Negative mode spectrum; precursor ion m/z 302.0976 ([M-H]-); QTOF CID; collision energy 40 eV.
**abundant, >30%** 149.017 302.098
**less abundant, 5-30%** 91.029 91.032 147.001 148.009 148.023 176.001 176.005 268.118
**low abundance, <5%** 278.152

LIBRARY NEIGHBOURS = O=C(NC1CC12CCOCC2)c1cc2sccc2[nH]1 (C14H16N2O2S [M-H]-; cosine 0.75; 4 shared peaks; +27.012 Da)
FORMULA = C15H17N3O2S
FRAGMENTS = 149.017 C7H5N2S-; 148.009 C7H4N2S-; 147.001 C7H3N2S-
RDBE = 9
SMILES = O=C(c1ccc(-c2cc[nH]n2)s1)N1CCOCC2(CC2)C1
